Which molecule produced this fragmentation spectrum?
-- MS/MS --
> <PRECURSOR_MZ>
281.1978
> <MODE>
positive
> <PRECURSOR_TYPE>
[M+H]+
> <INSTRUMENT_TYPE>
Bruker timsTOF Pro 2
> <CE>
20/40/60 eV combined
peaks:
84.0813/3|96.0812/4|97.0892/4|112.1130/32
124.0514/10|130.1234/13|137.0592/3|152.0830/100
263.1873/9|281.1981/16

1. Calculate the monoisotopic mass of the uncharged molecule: 280.1899
2. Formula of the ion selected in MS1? C14H25N4O2+
3. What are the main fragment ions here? 263.1873 C14H23N4O+; 152.0830 C7H10N3O+; 130.1234 C7H16NO+; 124.0514 C5H6N3O+; 112.1130 C7H14N+; 97.0892 C6H11N+; 96.0812 C6H10N+
4. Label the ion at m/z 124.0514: C5H6N3O+
5. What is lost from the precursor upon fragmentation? H2O (water) to 263.1873
6. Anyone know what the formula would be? C14H24N4O2
7. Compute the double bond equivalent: 5
8. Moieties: alcohol, urea, pyrrolidine, pyrazole
9. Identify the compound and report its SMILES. CCc1nn(C)cc1NC(=O)N1CCCC1C(C)(C)O
10. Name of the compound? N-(3-ethyl-1-methyl-1H-pyrazol-4-yl)-2-(2-hydroxypropan-2-yl)pyrrolidine-1-carboxamide
